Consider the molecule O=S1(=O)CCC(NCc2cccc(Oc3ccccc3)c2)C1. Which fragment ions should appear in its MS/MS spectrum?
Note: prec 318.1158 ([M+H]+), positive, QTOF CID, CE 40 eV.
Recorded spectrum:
[183.0813,1.00], [155.0862,0.24], [165.0710,0.19], [168.0575,0.19], [153.0708,0.13], [182.0733,0.09],
[154.0773,0.08], [129.0706,0.07], [115.0547,0.04], [181.0654,0.03], [127.0548,0.03]
Collision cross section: 181.5
